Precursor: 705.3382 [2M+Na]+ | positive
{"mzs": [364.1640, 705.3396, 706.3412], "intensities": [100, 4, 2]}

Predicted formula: C19H23N3O3. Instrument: Bruker timsTOF Pro 2. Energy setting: 20 eV. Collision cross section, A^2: 249.0.
